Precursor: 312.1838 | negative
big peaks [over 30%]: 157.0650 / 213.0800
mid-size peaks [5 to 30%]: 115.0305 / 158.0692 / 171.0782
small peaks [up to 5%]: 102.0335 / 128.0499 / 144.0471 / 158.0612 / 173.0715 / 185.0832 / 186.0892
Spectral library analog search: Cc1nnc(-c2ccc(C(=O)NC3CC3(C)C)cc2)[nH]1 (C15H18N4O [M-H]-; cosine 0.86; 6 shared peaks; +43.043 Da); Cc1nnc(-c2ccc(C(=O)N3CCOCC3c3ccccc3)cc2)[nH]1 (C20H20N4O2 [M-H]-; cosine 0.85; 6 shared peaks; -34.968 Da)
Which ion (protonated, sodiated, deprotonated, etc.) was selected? [M-H]-
Neutral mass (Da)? 313.1903
Anyone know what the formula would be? C17H23N5O
Label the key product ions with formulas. 213.0800 C11H9N4O-, 185.0832 C10H9N4-
Lost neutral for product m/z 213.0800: C6H13N
What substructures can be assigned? amide, primary amine, benzene ring, piperidine
Elucidated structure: Cc1nnc(-c2ccc(C(=O)N3CCCC(C)C3CN)cc2)[nH]1
Chemical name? 1-{3-methyl-1-[4-(5-methyl-4H-1,2,4-triazol-3-yl)benzoyl]piperidin-2-yl}methanamine
Which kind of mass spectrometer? Bruker timsTOF Pro 2
Which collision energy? 60 eV
Collision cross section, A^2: 192.0
